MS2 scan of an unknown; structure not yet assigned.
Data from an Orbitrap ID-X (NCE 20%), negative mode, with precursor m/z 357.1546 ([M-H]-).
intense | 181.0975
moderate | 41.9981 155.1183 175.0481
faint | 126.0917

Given [M-H]-, one obtains M = 357.1546 + 1.0073 = 358.1619 Da.
Elemental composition C16H21F3N4O2 (+0.6 ppm, RDBE 7), picked from 36 formulas within 5 ppm.
Reading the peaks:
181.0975 C9H13N2O2-, loss of C7H7F3N2
175.0481 C7H6F3N2-, loss of C9H14N2O2
155.1183 C8H15N2O-, loss of C8H5F3N2O
41.9981 CNO-, loss of C15H20F3N3O; cyanate
Fragments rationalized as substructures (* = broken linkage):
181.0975 *C(=O)NCC1(C(=O)NCC)CCC1
175.0481 *NCc1cnccc1C(F)(F)F
155.1183 *NCC1(C(=O)NCC)CCC1
Identified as N-ethyl-1-{[({[4-(trifluoromethyl)pyridin-3-yl]methyl}carbamoyl)amino]methyl}cyclobutane-1-carboxamide (C16H21F3N4O2); SMILES: CCNC(=O)C1(CNC(=O)NCc2cnccc2C(F)(F)F)CCC1
